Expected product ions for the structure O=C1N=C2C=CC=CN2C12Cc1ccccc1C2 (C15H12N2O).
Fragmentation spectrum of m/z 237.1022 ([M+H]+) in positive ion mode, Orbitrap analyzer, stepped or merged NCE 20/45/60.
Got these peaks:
{"mz_array": [237.1027, 219.0922, 143.0492, 121.0396, 117.0698, 115.0541, 96.0442, 95.0603], "intensity_array": [100, 7, 100, 6, 3, 80, 14, 11], "assignment": ["C15H13N2O+", "C15H11N2+", "C10H7O+", "C6H5N2O+", "C9H9+", "C9H7+", "", "C5H7N2+"]}
